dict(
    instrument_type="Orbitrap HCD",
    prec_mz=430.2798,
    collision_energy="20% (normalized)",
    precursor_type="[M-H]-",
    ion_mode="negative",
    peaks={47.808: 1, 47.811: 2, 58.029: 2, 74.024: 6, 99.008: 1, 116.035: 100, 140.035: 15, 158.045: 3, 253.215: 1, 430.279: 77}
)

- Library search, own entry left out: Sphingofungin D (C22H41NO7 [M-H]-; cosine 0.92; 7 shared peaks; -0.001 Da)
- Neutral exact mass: 431.2883
- Formula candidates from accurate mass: C23H42FNO3S (+0.3 ppm), C20H40F3NO5 (+2.8 ppm), C22H41NO7 (-2.8 ppm), C16H39F2N7O2S (+3.9 ppm), C21H42ClN5S (+4.9 ppm); 18 CHNOPSFCl formulas within 5 ppm
- Provide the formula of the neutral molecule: C22H41NO7
- Which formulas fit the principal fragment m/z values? 140.035 C6H6NO3-; 116.035 C4H6NO3-; 74.024 C2H4NO2-
- Functional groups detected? carboxylic acid; ester; alcohol; primary amine
- Inferred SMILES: C(O)(C(N)C(=O)O)C(OC(C)=O)C(O)C=CCCCCCCC(O)CCCCCC
- Known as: Fumifungin
- Source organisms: Aspergillus fumigatus
